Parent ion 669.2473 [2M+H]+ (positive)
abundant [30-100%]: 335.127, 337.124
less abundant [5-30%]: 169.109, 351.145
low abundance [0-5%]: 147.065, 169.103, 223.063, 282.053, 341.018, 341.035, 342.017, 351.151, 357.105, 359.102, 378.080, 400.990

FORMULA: C16H19ClN4O2
FRAGMENTS: 335.127 C16H20ClN4O2+; 169.109 C7H13N4O+
NAME: 5-{1-[3-(4-chlorophenyl)propanoyl]piperidin-3-yl}-2,3-dihydro-1H-1,2,4-triazol-3-one
SMILES: O=C(CCc1ccc(Cl)cc1)N1CCCC(c2nc(=O)[nH][nH]2)C1
INSTRUMENT: Bruker timsTOF Pro 2
COLLISION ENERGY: 40 eV
CCS: 236.7
